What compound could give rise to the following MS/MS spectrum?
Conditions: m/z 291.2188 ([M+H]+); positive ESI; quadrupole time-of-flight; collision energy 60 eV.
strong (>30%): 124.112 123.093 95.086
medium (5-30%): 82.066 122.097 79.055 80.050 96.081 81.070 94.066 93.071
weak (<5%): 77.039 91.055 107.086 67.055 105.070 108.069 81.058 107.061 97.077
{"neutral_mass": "290.2107", "precursor_ion": "C16H27N4O+", "fragments": "124.112 C8H14N+, 123.093 C7H11N2+, 122.097 C8H12N+, 96.081 C6H10N+, 95.086 C7H11+, 82.066 C5H8N+, 80.050 C5H6N+, 79.055 C6H7+", "formula": "C16H26N4O", "rdbe": "6", "groups": "amide, secondary amine, pyrrolidine, pyrazole", "smiles": "Cc1cc(CCNC(=O)C23CCCCC2NCC3)nn1C"}
